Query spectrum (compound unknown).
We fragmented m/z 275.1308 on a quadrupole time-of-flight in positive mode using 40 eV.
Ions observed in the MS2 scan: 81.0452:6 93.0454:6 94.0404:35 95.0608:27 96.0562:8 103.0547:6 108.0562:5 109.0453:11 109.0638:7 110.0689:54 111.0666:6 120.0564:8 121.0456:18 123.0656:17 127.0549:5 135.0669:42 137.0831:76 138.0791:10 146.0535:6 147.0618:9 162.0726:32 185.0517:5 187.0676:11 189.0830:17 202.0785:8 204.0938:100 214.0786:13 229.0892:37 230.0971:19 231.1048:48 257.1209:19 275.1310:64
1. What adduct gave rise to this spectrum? [M+H]+
2. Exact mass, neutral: 274.1230
3. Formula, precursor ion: C14H16FN4O+
4. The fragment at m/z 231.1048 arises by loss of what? C2H4O
5. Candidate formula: C14H15FN4O
6. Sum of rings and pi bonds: 9
7. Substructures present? aniline nitrogen, benzene ring, morpholine, pyrimidine, aryl fluoride
8. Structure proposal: c1cc(N2CCOC(c3ccc(F)cc3)C2)nc(N)n1
